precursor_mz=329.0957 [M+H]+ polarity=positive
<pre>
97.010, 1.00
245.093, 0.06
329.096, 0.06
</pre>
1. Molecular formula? C17H16N2O3S
2. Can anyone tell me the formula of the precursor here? C17H17N2O3S+
3. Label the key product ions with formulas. 245.093 C13H13N2O3+; 97.010 C5H5S+
4. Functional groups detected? amide, methoxy, benzene ring, thiophene
5. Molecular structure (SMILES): COc1ccc(-c2cc(CC(=O)NCc3cccs3)no2)cc1
6. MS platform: Orbitrap ID-X
7. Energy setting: 15% (normalized)
